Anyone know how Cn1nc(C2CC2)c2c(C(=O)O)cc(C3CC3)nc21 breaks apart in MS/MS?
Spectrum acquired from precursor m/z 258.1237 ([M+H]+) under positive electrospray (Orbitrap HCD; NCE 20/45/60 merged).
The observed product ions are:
# m/z	Relative
258.123	100
240.113	12
198.103	9
230.092	5
212.118	4
197.095	4
184.087	4
196.087	3
185.107	3
169.076	3
157.076	3
242.092	3
